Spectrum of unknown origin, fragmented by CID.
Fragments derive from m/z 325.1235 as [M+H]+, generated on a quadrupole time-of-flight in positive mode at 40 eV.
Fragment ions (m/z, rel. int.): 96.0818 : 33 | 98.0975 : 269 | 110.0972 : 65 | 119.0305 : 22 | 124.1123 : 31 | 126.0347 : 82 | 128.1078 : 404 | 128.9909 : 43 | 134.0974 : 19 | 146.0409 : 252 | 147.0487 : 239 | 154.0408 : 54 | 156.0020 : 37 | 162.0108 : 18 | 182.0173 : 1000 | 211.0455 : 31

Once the [M+H]+ adduct is accounted for, M = 325.1235 - 1.0073 = 324.1162 Da.
Against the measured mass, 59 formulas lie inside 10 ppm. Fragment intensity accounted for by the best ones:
C15H18ClFN4O +2.8 ppm, 98%
C14H18FN4O2P +3.3 ppm, 100%
C13H14F2N6O2 +4.9 ppm, 98%
Spectrum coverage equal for C15H18ClFN4O and C14H18FN4O2P. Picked C15H18ClFN4O, +2.8 ppm, RDBE 8.
Product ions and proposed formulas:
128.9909 C6H3ClF+, loss of C9H16N4O
128.1078 C7H14NO+, loss of C8H5ClFN3
110.0972 C7H12N+, loss of C8H7ClFN3O
98.0975 C6H12N+, loss of C9H7ClFN3O
96.0818 C6H10N+, loss of C9H9ClFN3O
Cleavage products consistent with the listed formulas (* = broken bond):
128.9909 *c1ccc(F)c(Cl)c1
128.1078 *CN1CCCC(C)(O)C1
110.0972 *CN1CCCC(*)(C)C1
98.0975 *N1CCCC(*)(C)C1
Output: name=1-{[1-(3-chloro-4-fluorophenyl)-1H-1,2,3-triazol-4-yl]methyl}-3-methylpiperidin-3-ol; formula=C15H18ClFN4O; smiles=CC1(O)CCCN(Cc2cn(-c3ccc(F)c(Cl)c3)nn2)C1
